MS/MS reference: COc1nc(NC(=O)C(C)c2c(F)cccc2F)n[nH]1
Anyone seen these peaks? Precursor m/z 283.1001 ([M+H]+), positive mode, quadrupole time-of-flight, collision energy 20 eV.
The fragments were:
"115.0622","100" | "141.0516","6" | "100.0388","5"
Ion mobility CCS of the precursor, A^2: 155.4
